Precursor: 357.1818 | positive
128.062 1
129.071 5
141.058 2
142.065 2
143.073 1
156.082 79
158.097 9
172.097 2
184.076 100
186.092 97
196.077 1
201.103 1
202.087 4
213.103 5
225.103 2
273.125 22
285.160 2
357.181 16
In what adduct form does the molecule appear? [M+H]+
Candidate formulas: C17H31ClF2OS (-2.0 ppm), C20H24N2O4 (+2.6 ppm), C17H28ClF3O2 (+4.3 ppm), C12H29ClN6O2S (-4.5 ppm), C13H29FN4O2S2 (+8.2 ppm); 57 CHNOPSFCl formulas within 10 ppm
Elemental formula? C20H24N2O4
What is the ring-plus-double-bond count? 10
Annotated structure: Cc1ccc2nc(C)c(C(=O)N(CCC(=O)O)C3CCOCC3)cc2c1
Which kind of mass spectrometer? Bruker timsTOF Pro 2
Energy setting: 40 eV
CCS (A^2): 188.2
